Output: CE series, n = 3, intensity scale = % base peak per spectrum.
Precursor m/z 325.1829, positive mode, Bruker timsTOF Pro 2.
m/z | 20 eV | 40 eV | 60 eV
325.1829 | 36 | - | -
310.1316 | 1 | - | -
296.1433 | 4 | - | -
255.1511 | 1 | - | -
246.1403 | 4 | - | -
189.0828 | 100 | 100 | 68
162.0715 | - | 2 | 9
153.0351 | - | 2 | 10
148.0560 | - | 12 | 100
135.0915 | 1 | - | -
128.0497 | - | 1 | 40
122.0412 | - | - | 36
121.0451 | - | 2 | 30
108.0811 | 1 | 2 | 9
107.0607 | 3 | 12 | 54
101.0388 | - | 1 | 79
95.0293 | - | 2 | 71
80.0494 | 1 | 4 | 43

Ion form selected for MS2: [M+H]+. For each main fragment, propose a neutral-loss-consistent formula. 189.0828 C11H10FN2+; 107.0607 C6H7N2+; 101.0388 C8H5+; 95.0293 C6H4F+; 80.0494 C5H6N+. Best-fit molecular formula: C19H21FN4. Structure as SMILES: c1c(F)cccc1-n1cc(CNC(CC)c2ccncc2)c(C)n1.
